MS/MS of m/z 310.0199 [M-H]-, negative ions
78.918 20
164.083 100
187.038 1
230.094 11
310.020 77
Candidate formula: C12H14BrN3O2
Neutral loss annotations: BrH (hydrogen bromide) to 230.094
Index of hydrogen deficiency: 7
Structure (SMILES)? CCCCc1cc(NC(=O)c2ccc(Br)o2)[nH]n1
Which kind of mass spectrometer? Bruker timsTOF Pro 2
Energy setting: 20 eV
CCS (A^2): 169.1
